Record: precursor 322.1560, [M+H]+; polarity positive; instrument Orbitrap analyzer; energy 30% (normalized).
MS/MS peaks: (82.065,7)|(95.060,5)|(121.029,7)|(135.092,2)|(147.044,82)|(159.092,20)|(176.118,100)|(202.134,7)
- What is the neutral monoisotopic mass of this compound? 321.1477
- Formula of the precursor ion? C19H20N3O2+
- Give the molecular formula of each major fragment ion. 202.134 C12H16N3+; 176.118 C10H14N3+; 159.092 C10H11N2+; 147.044 C9H7O2+; 121.029 C7H5O2+; 95.060 C5H7N2+; 82.065 C5H8N+
- What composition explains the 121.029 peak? C7H5O2+
- Lost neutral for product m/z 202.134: C7H4O2
- What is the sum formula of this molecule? C19H19N3O2
- Anyone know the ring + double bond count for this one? 12
- What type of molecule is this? Organoheterocyclic compounds > Diazinanes > Piperazines
- Which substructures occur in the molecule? ketone; phenol; benzene ring; pyridine; piperazine; pyrrolidine
- Putative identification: 1-(2-hydroxyphenyl)-3-[5-(pyridin-2-yl)-2,5-diazabicyclo[2.2.1]heptan-2-yl]prop-2-en-1-one
- What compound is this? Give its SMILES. O=C(C=CN1CC2CC1CN2c1ccccn1)c1ccccc1O
